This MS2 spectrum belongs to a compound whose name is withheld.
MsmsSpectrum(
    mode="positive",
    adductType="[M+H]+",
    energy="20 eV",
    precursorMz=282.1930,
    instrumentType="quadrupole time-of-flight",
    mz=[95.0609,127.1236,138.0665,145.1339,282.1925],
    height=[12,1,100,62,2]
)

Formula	C13H23N5O2
Smiles	CC(O)CN1CCN(C(=O)NCc2nccn2C)CC1
Name	4-[(2R)-2-hydroxypropyl]-N-[(1-methyl-1H-imidazol-2-yl)methyl]piperazine-1-carboxamide
